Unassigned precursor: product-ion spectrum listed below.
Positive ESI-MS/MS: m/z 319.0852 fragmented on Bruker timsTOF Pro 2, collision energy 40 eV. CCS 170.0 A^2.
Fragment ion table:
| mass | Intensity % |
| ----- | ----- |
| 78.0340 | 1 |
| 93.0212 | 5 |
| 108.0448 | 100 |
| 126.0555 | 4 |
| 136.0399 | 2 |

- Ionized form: [M+H]+
- Give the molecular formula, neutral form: C16H15ClN2O3
- What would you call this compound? 8-chloro-4-(4-methoxypyridine-2-carbonyl)-2-methyl-3,4-dihydro-2H-1,4-benzoxazine
- Inferred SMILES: c1(Cl)cccc2c1OC(C)CN2C(=O)c1cc(OC)ccn1
